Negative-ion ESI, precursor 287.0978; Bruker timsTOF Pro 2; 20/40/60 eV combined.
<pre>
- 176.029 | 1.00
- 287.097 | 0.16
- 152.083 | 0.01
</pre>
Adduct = [M-H]-
Neutral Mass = 288.1045
Candidate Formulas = C14H16N4OS (+2.1 ppm), C12H18FN2O3P (+4.1 ppm), C8H19Cl2FN6 (+6.4 ppm), C6H12F4N8O (-6.7 ppm), C11H22F2O2S2 (+7.5 ppm); 37 CHNOPSFCl formulas within 10 ppm
Formula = C14H16N4OS
Fragments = 176.029 C8H6N3S-
Smiles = CC(NC(=O)Nc1nc(-c2ccccc2)ns1)C1CC1
